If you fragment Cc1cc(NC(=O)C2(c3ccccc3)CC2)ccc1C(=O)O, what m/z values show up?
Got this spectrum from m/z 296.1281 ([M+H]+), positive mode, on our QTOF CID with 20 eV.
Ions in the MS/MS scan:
>30%: m/z 296.129 117.071 268.134
5-30%: m/z 178.050 174.092 91.055 224.144 252.139 134.061 119.086 145.065
<5%: m/z 150.056
